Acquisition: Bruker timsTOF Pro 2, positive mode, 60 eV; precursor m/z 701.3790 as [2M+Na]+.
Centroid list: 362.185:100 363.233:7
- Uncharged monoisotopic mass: 339.1947
- Formula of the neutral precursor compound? C20H25N3O2
- Peak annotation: 362.185 C20H25N3NaO2+
